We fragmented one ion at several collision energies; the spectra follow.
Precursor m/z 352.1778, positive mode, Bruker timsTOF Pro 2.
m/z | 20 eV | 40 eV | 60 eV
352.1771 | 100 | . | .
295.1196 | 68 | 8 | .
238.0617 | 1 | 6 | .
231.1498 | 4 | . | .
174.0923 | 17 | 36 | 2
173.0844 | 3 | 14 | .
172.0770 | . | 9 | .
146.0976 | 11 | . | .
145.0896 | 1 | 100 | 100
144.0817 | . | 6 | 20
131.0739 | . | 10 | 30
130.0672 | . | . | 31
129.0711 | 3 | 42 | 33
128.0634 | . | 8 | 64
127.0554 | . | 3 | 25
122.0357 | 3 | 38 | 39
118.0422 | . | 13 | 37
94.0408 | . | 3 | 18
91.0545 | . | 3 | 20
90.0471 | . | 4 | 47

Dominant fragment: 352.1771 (C19H22N5O2+) at low energy, 145.0896 (C10H11N+) at high energy.
PRECURSOR_TYPE:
[M+H]+
What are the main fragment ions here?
295.1196 C16H15N4O2+; 174.0923 C11H12NO+; 173.0844 C9H9N4+; 146.0976 C10H12N+; 145.0896 C10H11N+; 144.0817 C10H10N+; 131.0739 C9H9N+; 130.0672 C9H8N+
Candidate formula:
C19H21N5O2
Propose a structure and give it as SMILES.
Nc1ncncc1C(=O)N(Cc1ccc(C(=O)NC2CC2)cc1)C1CC1
